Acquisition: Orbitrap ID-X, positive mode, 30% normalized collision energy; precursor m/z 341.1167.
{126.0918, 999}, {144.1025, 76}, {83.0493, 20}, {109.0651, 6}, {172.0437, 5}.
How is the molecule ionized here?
[M+H]+
Molecular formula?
C15H20N2O5S
Determine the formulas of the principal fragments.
144.1025 C7H14NO2+, 126.0918 C7H12NO+
Index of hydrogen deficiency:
7
Structure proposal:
CS(=O)(=O)c1ccc(NC(=O)N2CCCC(CC(=O)O)C2)cc1
